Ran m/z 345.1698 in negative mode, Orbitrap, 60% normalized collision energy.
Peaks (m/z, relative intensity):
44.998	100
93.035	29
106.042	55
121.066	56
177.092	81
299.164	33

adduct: [M+HCOO]-
neutral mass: 300.1725
formula: C19H24O3
neutral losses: CH2O2 (formic acid from the adduct) to 299.164
rdbe: 8
np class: Shikimates and Phenylpropanoids > Diarylheptanoids > Linear diarylheptanoids
smiles: c1cc(CCCCC(O)CCc2ccc(O)cc2)ccc1O
name: (+)-Centrolobol
reported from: Parthenocissus tricuspidata, Acer maximowiczianum, Centrolobium tomentosum, Centrolobium sclerophyllum and others
